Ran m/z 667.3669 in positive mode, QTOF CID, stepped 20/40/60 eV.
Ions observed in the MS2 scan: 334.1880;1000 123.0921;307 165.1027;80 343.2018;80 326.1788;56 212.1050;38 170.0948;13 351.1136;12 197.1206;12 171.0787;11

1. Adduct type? [2M+H]+
2. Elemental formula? C16H23N5O3
3. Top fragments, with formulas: 334.1880 C16H24N5O3+; 165.1027 C9H13N2O+; 123.0921 C7H11N2+
4. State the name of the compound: 3-(3,5-dimethyl-1H-pyrazol-4-yl)-1-{3-[(3-methyl-1,2,4-oxadiazol-5-yl)methoxy]azetidin-1-yl}butan-1-one
5. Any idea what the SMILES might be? Cc1noc(COC2CN(C(=O)CC(C)c3c(C)n[nH]c3C)C2)n1
